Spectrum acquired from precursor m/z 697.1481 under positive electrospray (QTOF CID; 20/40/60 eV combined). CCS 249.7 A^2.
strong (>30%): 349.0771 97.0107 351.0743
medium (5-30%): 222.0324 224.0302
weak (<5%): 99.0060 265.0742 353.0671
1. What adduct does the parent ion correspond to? [2M+H]+
2. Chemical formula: C17H17ClN2O2S
3. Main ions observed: 349.0771 C17H18ClN2O2S+; 265.0742 C13H14ClN2O2+; 222.0324 C11H9ClNO2+; 97.0107 C5H5S+
4. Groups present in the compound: amide, lactam, benzene ring, thiophene, aryl chloride
5. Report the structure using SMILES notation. CN(Cc1ccsc1)C(=O)c1ccc(Cl)c(N2CCCC2=O)c1
